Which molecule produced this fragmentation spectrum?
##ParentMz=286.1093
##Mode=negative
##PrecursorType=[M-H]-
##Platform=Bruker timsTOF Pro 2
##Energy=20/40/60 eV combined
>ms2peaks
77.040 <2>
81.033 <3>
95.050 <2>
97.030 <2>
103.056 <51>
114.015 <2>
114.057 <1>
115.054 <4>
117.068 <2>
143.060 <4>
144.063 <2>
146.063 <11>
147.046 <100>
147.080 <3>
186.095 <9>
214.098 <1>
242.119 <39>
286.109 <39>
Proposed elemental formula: C16H17NO4. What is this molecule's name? N-{4-oxaspiro[2.4]heptan-6-yl}-2-(3-oxo-1,3-dihydro-2-benzofuran-1-yl)acetamide. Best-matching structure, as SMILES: O=C(CC1OC(=O)c2ccccc21)NC1COC2(CC2)C1.
